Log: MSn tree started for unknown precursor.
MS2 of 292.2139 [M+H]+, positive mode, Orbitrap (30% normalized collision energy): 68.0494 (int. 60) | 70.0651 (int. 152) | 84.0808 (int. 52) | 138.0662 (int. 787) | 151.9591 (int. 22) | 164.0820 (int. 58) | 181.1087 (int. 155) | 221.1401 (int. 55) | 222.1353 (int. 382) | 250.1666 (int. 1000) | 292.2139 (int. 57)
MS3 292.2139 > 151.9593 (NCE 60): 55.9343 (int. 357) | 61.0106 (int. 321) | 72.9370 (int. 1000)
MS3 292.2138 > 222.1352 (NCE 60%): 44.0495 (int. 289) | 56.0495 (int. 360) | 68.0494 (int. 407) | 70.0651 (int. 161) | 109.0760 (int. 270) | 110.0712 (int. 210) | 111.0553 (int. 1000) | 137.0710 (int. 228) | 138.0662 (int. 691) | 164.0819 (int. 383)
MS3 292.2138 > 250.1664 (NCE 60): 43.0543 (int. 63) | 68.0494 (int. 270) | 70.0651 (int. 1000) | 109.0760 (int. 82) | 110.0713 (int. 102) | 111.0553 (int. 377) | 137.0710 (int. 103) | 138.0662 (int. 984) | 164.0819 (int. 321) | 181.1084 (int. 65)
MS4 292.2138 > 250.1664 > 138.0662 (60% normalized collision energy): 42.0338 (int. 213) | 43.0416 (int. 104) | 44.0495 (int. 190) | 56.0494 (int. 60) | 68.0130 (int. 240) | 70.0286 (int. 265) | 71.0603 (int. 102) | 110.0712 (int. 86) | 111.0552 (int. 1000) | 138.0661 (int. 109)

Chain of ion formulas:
C15H26N5O+ -(C5H10)-> C10H16N5O+
C15H26N5O+ -(C3H6)-> C12H20N5O+ -(C6H12N2)-> C6H8N3O+
{"formula": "C15H25N5O", "smiles": "CC(C)Oc1cc(N2CCN(C3CCNC3)CC2)ncn1"}
